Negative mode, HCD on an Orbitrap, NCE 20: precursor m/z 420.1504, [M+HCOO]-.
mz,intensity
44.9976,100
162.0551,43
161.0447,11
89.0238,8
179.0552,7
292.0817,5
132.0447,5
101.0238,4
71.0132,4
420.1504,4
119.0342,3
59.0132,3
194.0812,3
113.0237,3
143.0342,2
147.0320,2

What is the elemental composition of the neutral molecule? C16H25NO9
Connectivity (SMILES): COC1CC(OC2OC(CO)C(O)C(O)C2O)C(=CC#N)C(O)C1OC
Identified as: Simmondsin
Predominant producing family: Simmondsiaceae
